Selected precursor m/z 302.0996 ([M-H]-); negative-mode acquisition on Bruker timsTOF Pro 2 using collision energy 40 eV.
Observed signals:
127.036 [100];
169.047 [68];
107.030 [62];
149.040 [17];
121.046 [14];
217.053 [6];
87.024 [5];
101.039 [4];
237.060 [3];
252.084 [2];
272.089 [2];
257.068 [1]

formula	C17H15F2NO2
smiles	O=C(NC1(c2ccccc2)COC1)c1ccc(C(F)F)cc1
